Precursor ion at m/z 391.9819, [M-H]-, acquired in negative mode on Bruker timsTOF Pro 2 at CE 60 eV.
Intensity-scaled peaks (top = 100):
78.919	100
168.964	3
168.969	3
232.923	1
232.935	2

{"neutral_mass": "392.9895", "formula": "C14H12BrN5O2S", "precursor_ion": "C14H11BrN5O2S-", "fragments": "78.919 Br-", "diagnostic_ions": "78.919 = bromide", "smiles": "c1(S(=O)(=O)Nc2ccccc2-n2cnnn2)ccc(Br)c(C)c1", "name": "4-bromo-3-methyl-N-[2-(1H-1,2,3,4-tetrazol-1-yl)phenyl]benzene-1-sulfonamide"}
